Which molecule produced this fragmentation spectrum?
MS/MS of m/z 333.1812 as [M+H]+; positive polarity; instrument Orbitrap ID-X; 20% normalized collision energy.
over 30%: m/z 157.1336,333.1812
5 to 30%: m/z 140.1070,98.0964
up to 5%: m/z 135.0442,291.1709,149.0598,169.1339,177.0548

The [M+H]+ assignment implies a neutral mass of 333.1812 - 1.0073 = 332.1739 Da.
At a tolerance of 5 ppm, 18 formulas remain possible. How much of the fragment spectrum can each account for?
C18H24N2O4 +1.0 ppm, 100%
C11H24N8O2S -1.1 ppm, 99%
C12H25N6O3P +4.1 ppm, 99%
Tied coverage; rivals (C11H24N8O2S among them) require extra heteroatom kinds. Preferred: C18H24N2O4, +1.0 ppm, RDBE 8.
Interpretation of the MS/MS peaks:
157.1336 C8H17N2O+, loss of C10H8O3
140.1070 C8H14NO+, loss of C10H11NO3
135.0442 C8H7O2+, loss of C10H18N2O2
98.0964 C6H12N+, loss of C12H13NO4
Parts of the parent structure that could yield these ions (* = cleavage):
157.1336 *NCC1CCN(C(C)=O)CC1
140.1070 *CC1CCN(C(C)=O)CC1
135.0442 *Cc1cccc2c1OCO2
98.0964 *CC1CCN(*)CC1
Structure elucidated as CC(=O)N1CCC(CNC(=O)CCc2cccc3c2OCO3)CC1; its formula is C18H24N2O4.
